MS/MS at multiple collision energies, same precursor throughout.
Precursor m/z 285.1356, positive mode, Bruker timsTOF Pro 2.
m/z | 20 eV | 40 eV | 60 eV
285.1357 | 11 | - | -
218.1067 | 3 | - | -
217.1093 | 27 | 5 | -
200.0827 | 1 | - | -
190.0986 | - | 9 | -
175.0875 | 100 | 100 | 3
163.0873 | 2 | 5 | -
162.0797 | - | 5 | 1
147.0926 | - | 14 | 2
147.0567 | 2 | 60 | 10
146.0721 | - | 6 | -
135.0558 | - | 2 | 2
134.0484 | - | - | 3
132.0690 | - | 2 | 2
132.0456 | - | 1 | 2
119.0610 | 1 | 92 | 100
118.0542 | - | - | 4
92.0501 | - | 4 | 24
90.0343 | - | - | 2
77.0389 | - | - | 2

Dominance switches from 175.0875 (C10H11N2O+) to 119.0610 (C7H7N2+) across the collision energy range.
Note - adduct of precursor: [M+H]+
Major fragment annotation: 217.1093 C11H13N4O+, 175.0875 C10H11N2O+, 147.0926 C9H11N2+, 147.0567 C8H7N2O+, 119.0610 C7H7N2+
From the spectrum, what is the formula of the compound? C15H16N4O2
Tentative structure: CCn1c(=O)n(Cc2noc(C3CC3)n2)c2ccccc21
